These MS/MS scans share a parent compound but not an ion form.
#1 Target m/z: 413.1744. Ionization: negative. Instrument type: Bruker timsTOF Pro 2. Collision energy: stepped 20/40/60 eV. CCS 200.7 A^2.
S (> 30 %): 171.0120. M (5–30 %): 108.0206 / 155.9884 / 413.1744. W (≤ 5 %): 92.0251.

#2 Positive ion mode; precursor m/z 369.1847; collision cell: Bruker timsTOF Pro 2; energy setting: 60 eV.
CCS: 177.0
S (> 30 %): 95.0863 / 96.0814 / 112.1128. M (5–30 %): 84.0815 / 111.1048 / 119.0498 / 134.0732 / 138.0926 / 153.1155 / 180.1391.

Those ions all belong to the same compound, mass 368.1762 from 413.1744 as [M+HCOO]-, 368.1774 from 369.1847 as [M+H]+.
Formula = C18H28N2O4S
Fragments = from the [M+HCOO]- precursor, 171.0120 C7H7O3S-, 155.9884 C6H4O3S-, 108.0206 C6H4O2-
Smiles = CC1CCCN(C(=O)CCCOc2ccc(S(C)(=O)=O)cc2)C1CN
